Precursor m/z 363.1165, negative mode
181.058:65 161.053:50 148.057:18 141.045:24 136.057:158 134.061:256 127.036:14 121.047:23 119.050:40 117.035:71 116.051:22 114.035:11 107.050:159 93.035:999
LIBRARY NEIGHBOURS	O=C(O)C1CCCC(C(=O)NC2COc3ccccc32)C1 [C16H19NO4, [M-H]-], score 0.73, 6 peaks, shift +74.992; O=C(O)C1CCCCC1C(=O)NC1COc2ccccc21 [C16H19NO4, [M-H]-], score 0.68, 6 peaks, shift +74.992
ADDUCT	[M+HCOO]-
FORMULA	C17H16F2N2O2
PRECURSOR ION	C18H17F2N2O4-
FRAGMENTS	134.061 C8H8NO-; 107.050 C7H7O-; 93.035 C6H5O-
RDBE	10
GROUPS	urea, benzene ring
SMILES	O=C(NCc1ccc(C(F)F)cc1)NC1COc2ccccc21
INSTRUMENT	Bruker timsTOF Pro 2
COLLISION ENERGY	60 eV
CCS	187.5
